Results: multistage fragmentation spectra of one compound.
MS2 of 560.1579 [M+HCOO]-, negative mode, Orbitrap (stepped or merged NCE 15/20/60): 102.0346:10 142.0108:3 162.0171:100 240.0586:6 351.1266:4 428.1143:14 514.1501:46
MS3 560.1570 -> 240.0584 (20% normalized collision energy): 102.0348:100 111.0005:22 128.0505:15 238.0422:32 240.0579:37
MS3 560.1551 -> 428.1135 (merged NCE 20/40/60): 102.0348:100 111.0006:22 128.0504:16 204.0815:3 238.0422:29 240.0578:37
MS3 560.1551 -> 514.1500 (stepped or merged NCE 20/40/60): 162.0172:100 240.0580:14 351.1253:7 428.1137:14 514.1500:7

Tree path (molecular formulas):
C28H26ClF3N3O4- -(C13H15F3N2O4)-> C15H11ClN-
C28H26ClF3N3O4- -(CH2O2)-> C27H24ClF3N3O2-
Formula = C27H25ClF3N3O2
Smiles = O=C(NC(C)C(Cc1ccc(Cl)cc1)c1cccc(C#N)c1)C(C)(C)Oc1ccc(C(F)(F)F)cn1
